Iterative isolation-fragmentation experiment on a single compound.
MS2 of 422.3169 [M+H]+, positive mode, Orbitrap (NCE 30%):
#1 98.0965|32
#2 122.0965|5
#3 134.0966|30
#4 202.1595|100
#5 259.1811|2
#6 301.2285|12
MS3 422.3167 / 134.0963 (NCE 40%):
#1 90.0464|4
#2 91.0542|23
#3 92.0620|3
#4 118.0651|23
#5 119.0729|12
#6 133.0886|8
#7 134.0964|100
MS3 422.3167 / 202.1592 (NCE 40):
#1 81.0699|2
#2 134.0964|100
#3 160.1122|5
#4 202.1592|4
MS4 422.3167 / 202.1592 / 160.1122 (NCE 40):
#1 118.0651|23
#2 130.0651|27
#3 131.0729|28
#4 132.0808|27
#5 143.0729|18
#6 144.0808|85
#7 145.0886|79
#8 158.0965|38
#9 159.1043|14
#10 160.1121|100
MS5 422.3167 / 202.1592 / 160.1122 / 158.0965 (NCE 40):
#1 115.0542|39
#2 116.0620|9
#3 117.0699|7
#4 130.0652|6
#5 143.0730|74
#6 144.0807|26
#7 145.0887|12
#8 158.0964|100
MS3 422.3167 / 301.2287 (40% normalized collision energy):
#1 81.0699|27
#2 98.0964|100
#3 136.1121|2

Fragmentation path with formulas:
C27H40N3O+, minus C18H28N2O gives C9H12N+
C27H40N3O+, minus C13H20N2O gives C14H20N+, minus C3H6 gives C11H14N+, minus H2 gives C11H12N+
C27H40N3O+, minus C8H11N gives C19H29N2O+
{"formula": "C27H39N3O", "smiles": "CC(C)c1cccc(C(C)C)c1NC(=O)NCC1(c2ccc(N(C)C)cc2)CCCC1", "name": "Nevanimibe"}
